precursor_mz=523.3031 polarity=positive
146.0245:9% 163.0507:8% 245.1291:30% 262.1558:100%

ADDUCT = [2M+H]+
NEUTRAL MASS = 261.1477
FORMULA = C14H19N3O2
SMILES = CC1CCCN(C(=O)c2cccc(NC(N)=O)c2)C1
INSTRUMENT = Bruker timsTOF Pro 2
COLLISION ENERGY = stepped 20/40/60 eV
CCS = 223.2
